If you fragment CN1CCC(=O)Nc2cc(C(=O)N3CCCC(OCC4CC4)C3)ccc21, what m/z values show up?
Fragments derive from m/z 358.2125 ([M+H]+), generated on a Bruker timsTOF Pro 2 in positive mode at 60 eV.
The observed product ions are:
{"Mz": [203.082,175.087,147.093,133.077,121.077,119.061,118.053,106.066,94.066,92.051], "h": [88,17,19,100,19,6,7,13,6,13], "ion": ["C11H11N2O2+","C10H11N2O+","C9H11N2+","C8H9N2+","C7H9N2+","C7H7N2+","C7H6N2+","C7H8N+","C6H8N+","C6H6N+"]}
Collision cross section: 192.2
